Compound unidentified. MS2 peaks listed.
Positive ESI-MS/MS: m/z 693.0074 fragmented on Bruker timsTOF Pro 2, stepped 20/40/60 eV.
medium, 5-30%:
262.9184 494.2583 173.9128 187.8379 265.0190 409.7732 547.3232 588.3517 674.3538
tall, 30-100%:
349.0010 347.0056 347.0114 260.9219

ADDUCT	[2M+H]+
FRAGMENTS	260.9219 C8H6BrO3S+; 173.9128 C5H3BrS+
FORMULA	C12H15BrN2O3S
GROUPS	amide; sulfone; primary amine; benzene ring; pyrrolidine; aryl bromide
NAME	(3R)-1-(2-bromo-5-methanesulfonylbenzoyl)pyrrolidin-3-amine
SMILES	N1(C(=O)c2cc(S(C)(=O)=O)ccc2Br)CCC(N)C1
